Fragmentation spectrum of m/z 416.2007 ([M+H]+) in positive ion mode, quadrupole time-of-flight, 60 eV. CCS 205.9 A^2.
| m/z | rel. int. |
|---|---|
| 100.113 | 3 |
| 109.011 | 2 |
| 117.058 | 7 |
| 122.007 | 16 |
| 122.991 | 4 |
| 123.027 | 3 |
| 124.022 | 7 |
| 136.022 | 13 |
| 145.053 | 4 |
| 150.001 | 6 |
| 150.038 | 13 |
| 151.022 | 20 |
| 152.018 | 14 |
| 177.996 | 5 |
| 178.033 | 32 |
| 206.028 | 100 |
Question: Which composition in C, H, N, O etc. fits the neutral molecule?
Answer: C22H29N3O3S
Question: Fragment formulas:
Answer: 206.028 C10H8NO2S+, 178.033 C9H8NOS+, 152.018 C7H6NOS+, 151.022 C8H7OS+, 122.007 C6H4NS+
Question: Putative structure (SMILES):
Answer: O=C1CCSc2ccc(C(=O)N3CCC(C(=O)N4CCCCCC4)CC3)cc2N1
